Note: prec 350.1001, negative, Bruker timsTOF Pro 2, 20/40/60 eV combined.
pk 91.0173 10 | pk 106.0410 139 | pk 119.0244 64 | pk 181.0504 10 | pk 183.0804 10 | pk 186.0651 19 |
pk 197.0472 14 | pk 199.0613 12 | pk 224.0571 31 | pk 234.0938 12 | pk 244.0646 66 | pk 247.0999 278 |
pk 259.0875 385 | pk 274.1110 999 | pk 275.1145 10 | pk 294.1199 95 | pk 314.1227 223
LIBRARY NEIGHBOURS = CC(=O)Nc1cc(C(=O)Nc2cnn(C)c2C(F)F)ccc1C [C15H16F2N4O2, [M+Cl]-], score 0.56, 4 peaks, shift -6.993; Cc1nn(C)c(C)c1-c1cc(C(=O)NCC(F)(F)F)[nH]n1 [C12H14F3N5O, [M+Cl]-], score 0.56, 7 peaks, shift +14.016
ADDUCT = [M+Cl]-
FORMULA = C13H16F3N5O
SMILES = Cc1cc(C(=O)NC(c2c(C)nn(C)c2C)C(F)(F)F)[nH]n1
